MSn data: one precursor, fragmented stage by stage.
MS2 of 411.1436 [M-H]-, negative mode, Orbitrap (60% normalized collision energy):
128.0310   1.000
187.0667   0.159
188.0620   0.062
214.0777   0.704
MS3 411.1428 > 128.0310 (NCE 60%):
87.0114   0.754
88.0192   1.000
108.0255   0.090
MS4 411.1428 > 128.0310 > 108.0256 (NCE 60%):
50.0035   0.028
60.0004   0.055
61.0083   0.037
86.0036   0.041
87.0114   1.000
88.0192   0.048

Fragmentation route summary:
C22H18F3N4O- -(C16H14FN3O)-> C6H4F2N- -(FH)-> C6H3FN-
Determine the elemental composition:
C22H19F3N4O
Inferred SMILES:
c1(F)cc(F)cc(NC(=O)C2CCCN(c3ccnc(-c4ccc(F)cc4)n3)C2)c1
